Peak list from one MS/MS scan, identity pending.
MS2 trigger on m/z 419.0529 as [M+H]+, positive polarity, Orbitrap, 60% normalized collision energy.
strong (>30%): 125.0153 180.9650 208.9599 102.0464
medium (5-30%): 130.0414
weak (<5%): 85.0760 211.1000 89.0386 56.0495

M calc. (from [M+H]+): 419.0529 - 1.0073 = 418.0456 Da
The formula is C20H20BrClN2O (+2.1 ppm, RDBE 11).
Reading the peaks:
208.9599 C9H6BrO+, loss of C11H15ClN2
180.9650 C8H6Br+, loss of C12H15ClN2O
125.0153 C7H6Cl+, loss of C13H15BrN2O; chlorobenzyl
102.0464 C8H6+, loss of C12H15BrClN2O
85.0760 C4H9N2+, loss of C16H12BrClO
Structure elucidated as O=C(C=Cc1ccc(Br)cc1)N1CCN(Cc2ccc(Cl)cc2)CC1; its formula is C20H20BrClN2O.
